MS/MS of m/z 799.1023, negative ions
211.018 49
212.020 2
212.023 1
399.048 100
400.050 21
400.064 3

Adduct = [2M-H]-
Formula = C19H16N2O4S2
Fragments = 211.018 C8H7N2O3S-
Smiles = NS(=O)(=O)c1ccc(CNC(=O)c2cc3c(s2)-c2ccccc2OC3)cc1
Instrument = Bruker timsTOF Pro 2
Collision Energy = 40 eV
Ccs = 273.8
